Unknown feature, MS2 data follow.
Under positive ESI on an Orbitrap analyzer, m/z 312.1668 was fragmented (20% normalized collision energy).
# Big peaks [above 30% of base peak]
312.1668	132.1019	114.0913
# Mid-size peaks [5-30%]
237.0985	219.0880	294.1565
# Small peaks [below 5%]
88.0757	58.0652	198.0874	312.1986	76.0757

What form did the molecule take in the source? [M+H]+. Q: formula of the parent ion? C13H22N5O4+. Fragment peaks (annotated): 294.1565 C13H20N5O3+, 237.0985 C10H13N4O3+, 219.0880 C10H11N4O2+, 132.1019 C6H14NO2+, 114.0913 C6H12NO+, 88.0757 C4H10NO+. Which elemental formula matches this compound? C13H21N5O4. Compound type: Purines and purine derivatives. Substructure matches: alcohol, tertiary amine, imidazole, pyrimidine. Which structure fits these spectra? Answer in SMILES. CN(CCO)CC(O)Cn1cnc2c1c(=O)n(C)c(=O)n2C. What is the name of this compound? Xanthinol.
